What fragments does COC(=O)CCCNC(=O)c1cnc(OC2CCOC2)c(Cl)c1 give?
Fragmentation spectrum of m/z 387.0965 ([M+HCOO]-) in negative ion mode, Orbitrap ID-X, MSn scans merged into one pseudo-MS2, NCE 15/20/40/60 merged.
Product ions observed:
strong (>30%): 44.998 [CHO2-] 82.030 [C4H4NO-] 127.991 [C5H3ClNO-] 309.065 [C14H14ClN2O4-] 341.092 [C15H18ClN2O5-]
medium (5-30%): 41.998 [CNO-] 84.045 [C4H6NO-] 126.983 [C5H2ClNO-] 154.978 [C6H2ClNO2-]
weak (<5%): 110.025 [C5H4NO2-] 203.046 [C10H7N2O3-] 221.012 [C10H6ClN2O2-]
